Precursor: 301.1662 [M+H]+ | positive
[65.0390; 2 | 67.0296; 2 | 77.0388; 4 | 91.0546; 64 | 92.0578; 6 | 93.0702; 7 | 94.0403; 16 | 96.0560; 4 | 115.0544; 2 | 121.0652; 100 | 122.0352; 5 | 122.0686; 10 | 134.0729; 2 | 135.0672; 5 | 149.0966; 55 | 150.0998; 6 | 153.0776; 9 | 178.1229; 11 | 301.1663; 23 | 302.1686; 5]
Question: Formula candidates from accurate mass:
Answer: C16H20N4O2 (+1.0 ppm), C12H25FO7 (+1.6 ppm), C15H25ClN2O2 (-5.1 ppm), C12H26ClFN2O3 (-8.9 ppm), C14H19F3N4 (+9.1 ppm); 27 CHNOPSFCl formulas within 10 ppm
Question: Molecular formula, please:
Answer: C16H20N4O2
Question: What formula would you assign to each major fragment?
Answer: 149.0966 C10H13O+; 121.0652 C8H9O+; 91.0546 C7H7+
Question: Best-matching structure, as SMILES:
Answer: c1(CC(C)N(C)C(=O)c2nccnc2N)ccccc1OC
Question: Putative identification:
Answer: 3-amino-N-[1-(2-methoxyphenyl)propan-2-yl]-N-methylpyrazine-2-carboxamide
Question: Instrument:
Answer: Bruker timsTOF Pro 2
Question: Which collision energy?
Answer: stepped 20/40/60 eV
Question: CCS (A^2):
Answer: 164.3
